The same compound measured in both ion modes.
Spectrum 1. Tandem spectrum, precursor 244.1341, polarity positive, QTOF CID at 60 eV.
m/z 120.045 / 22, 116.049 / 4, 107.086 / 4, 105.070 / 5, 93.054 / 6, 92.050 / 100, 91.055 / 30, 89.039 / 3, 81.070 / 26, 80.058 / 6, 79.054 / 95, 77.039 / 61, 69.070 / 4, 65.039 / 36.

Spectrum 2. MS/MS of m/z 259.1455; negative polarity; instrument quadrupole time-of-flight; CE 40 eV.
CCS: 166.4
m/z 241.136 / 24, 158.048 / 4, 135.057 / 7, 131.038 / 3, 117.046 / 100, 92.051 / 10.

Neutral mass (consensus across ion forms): 260.1534 from 244.1341 as [M+H-NH3]+; 260.1528 from 259.1455 as [M-H]-
Question: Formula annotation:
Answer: C15H20N2O2
Question: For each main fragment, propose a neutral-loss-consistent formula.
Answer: from the [M-H]- precursor, 241.136 C15H17N2O-; 158.048 C9H6N2O-; 135.057 C7H7N2O-; 117.046 C7H5N2-; 92.051 C6H6N-
Question: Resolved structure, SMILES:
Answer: NC(=O)c1ccccc1NC(=O)CCC1CCCC1
